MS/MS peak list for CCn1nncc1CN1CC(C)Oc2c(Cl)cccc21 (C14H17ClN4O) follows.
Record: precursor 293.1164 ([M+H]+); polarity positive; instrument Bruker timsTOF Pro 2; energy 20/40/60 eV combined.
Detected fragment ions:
high: [196.0529 [C10H11ClNO+] / 293.1169 [C14H18ClN4O+]]
mid: [154.0057 [C7H5ClNO+] / 168.0215 [C8H7ClNO+] / 99.0001 [C5H4Cl+] / 183.0451 / 111.0795 / 126.9949 [C6H4ClO+]]
